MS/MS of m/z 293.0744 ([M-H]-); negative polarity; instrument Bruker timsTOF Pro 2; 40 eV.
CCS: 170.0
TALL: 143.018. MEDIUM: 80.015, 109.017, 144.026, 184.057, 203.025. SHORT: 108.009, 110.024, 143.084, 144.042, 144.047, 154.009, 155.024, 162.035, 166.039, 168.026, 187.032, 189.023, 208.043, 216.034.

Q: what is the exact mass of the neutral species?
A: 294.0816
Q: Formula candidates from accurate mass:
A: C14H12F2N2O3 (+0.3 ppm), C10H11FN8S (+1.8 ppm), C16H16ClFO2 (-2.1 ppm), C9H12F6N2O2 (+4.7 ppm), C13H17ClF2O3 (-6.0 ppm); 53 CHNOPSFCl formulas within 10 ppm
Q: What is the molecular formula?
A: C14H12F2N2O3
Q: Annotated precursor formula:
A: C14H11F2N2O3-
Q: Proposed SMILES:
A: c1conc1CC(=O)N1CC(C)Oc2cc(F)c(F)cc21
